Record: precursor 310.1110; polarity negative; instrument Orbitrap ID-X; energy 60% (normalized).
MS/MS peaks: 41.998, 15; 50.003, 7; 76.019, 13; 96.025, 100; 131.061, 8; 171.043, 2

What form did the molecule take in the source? [M-H]-. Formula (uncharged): C16H14FN5O. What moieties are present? amide; pyridine; pyrazole; aryl fluoride. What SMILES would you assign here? c1c(F)cncc1C(=O)NCc1cccnc1-c1cnn(C)c1.
